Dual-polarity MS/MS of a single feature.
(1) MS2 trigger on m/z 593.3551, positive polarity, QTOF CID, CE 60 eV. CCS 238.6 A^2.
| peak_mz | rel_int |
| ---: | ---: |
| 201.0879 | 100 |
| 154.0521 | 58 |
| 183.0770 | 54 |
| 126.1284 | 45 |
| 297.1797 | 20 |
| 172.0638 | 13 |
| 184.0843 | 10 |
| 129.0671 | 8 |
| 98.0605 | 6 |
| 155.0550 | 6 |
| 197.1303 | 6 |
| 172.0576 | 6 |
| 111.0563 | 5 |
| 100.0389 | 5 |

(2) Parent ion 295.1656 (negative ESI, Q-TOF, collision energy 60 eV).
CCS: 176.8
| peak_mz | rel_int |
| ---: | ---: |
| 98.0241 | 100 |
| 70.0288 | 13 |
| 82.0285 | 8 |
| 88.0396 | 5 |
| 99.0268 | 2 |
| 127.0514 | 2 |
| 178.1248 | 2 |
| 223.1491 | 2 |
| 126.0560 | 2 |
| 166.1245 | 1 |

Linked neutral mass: 296.1739 from 593.3551 as [2M+H]+; 296.1729 from 295.1656 as [M-H]-
1. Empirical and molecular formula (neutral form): C15H24N2O4
2. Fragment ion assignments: from the [2M+H]+ precursor, 297.1797 C15H25N2O4+, 201.0879 C8H13N2O4+, 183.0770 C8H11N2O3+, 129.0671 C5H9N2O2+, 126.1284 C8H16N+
3. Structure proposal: O=C(O)CCNC(=O)C1CC(=O)N(C2CCCCCC2)C1
